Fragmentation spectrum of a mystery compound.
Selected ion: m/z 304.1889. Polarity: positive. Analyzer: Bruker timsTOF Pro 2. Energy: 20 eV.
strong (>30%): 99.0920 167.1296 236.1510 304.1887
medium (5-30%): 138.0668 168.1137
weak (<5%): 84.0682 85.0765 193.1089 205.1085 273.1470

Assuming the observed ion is [M+H]+, M is 304.1889 - 1.0073 = 303.1816 Da.
Searched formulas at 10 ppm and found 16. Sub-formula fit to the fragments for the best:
C11H22FN7O2 -0.9 ppm, 70%
C12H26N5O2P -2.6 ppm, 70%
C14H21N7O +2.9 ppm, 100%
C13H25N3O5 +7.3 ppm, 92%
C11H25N7OS -8.3 ppm, 70%
Scoring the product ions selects C14H21N7O (mass error +2.9 ppm, RDBE 8).
Can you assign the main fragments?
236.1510 C11H18N5O+, loss of C3H4N2
193.1089 C9H13N4O+, loss of C5H9N3
168.1137 C8H14N3O+, loss of C6H8N4
167.1296 C8H15N4+, loss of C6H7N3O
138.0668 C6H8N3O+, loss of C8H14N4
99.0920 C5H11N2+, loss of C9H11N5O
Fragment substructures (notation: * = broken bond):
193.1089 *C(=O)N1CCN(C)C(c2ncc[nH]2)C1
168.1137 *CCNC(=O)N1CCN(C)C(*)C1
167.1296 *N1CCN(C)C(c2ncc[nH]2)C1
138.0668 *C(=O)NCCn1cccn1
Taken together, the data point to CN1CCN(C(=O)NCCn2cccn2)CC1c1ncc[nH]1 (C14H21N7O).
